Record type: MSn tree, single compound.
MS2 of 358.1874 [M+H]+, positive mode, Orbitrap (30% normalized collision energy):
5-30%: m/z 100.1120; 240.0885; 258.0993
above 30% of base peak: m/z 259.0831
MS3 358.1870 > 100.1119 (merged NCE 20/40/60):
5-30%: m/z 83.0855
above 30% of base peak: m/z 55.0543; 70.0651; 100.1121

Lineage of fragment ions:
C18H24N5O3+ -(C12H10N4O3)-> C6H14N+
From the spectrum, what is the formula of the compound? C18H23N5O3
Which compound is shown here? Olorinab
Please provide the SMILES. CC(C)(C)C(CO)NC(=O)c1nn(-c2c[n+]([O-])ccn2)c2c1CC1CC21
